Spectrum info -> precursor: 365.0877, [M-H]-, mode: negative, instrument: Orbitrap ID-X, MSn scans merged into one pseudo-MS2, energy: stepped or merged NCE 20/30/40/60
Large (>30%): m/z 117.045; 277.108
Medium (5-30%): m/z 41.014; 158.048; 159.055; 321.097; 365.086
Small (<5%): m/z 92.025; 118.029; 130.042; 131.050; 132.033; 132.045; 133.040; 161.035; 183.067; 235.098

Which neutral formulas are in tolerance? C17H18O9 (-0.3 ppm), C15H21Cl2F5 (+2.5 ppm), C12H21F3O7S (-2.8 ppm), C18H14N4O5 (-3.9 ppm); 70 CHNOPSFCl formulas within 5 ppm
Formula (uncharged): C18H14N4O5
What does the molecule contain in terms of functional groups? carboxylic acid; phenol; aniline nitrogen; benzene ring; pyrimidine
Give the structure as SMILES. O=C(O)c1ccc(Nc2nccc(Nc3ccc(O)c(C(=O)O)c3)n2)cc1
